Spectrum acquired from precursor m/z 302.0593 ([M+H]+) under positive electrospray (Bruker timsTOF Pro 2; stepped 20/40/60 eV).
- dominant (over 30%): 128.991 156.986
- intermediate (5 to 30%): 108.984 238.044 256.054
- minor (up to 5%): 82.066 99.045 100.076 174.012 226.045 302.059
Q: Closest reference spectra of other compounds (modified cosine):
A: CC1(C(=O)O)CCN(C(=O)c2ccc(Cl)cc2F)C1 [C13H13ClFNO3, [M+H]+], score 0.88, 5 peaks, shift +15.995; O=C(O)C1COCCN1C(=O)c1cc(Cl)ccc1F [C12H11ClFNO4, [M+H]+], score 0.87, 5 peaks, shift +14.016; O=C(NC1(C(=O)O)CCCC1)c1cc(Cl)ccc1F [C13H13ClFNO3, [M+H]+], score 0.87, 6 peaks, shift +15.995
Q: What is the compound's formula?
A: C13H13ClFNO4
Q: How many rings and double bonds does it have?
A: 7
Q: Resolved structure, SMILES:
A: O=C(NC1(C(=O)O)CCOCC1)c1cc(Cl)ccc1F
